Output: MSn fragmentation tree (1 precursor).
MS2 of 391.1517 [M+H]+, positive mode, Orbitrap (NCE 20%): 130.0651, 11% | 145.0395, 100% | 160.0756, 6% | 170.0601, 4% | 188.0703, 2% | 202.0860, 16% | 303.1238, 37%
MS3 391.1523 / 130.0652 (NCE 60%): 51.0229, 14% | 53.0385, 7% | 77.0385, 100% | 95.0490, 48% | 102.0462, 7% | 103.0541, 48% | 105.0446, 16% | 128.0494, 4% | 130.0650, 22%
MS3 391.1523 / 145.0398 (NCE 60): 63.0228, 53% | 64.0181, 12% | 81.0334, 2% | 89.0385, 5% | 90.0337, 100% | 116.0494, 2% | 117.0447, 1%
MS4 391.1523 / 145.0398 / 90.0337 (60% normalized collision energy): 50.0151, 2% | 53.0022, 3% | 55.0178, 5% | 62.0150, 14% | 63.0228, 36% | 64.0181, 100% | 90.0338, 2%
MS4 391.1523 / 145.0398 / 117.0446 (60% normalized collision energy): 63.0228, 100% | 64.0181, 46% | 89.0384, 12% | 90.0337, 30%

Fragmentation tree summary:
C20H19N6O3+, minus C11H11N5O3 gives C9H8N+
Question: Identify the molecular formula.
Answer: C20H18N6O3
Question: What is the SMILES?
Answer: COC(=O)C(Cc1c[nH]c2ccccc12)NC(=O)c1cccc(-n2cnnn2)c1
